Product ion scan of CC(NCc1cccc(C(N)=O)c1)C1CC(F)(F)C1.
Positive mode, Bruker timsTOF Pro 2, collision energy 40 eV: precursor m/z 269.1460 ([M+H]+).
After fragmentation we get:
minor (0-5%): 92.0503 116.0503
moderate (5-30%): 77.0394 79.0553
major (30-100%): 106.0659 134.0608
